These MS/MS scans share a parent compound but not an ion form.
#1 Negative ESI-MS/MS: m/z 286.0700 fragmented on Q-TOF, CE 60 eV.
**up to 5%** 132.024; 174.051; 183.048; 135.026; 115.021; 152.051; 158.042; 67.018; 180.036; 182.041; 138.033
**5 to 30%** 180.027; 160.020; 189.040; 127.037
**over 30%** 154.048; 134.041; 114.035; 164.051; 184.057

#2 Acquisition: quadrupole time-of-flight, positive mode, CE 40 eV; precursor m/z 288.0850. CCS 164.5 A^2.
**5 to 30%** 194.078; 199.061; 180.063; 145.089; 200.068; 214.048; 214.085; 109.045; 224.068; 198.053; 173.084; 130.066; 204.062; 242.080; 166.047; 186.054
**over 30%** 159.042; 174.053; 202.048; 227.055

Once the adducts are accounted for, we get 287.0773 from 286.0700 as [M-H]-; 287.0777 from 288.0850 as [M+H]+.
1. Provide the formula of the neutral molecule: C13H12F3NO3
2. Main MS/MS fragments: from the [M+H]+ precursor, 227.055 C11H8F3NO+; 202.048 C9H7F3NO+; 194.078 C11H10F2N+; 174.053 C8H7F3N+; 159.042 C8H6F3+
3. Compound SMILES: Cc1c(NC(=O)C2CC2C(=O)O)cccc1C(F)(F)F
